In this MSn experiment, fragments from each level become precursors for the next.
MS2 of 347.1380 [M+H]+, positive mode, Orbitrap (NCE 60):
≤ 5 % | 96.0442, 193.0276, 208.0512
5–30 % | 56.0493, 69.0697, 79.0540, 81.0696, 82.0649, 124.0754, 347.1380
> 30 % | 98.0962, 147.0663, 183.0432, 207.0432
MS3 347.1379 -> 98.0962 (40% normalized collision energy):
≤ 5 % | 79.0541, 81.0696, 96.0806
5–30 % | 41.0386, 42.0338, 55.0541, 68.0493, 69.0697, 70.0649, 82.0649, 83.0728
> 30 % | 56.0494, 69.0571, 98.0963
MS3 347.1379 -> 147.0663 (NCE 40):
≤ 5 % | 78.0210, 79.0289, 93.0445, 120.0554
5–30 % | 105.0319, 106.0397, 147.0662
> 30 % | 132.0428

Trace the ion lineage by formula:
C16H20ClN6O+ -(C10H8ClN5O)-> C6H12N+
C16H20ClN6O+ -(C9H13ClN2O)-> C7H7N4+
Best-fit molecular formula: C16H19ClN6O. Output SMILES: CC1CCN(C(=O)CC#N)CC1N(C)c1nc(Cl)nc2[nH]ccc12.
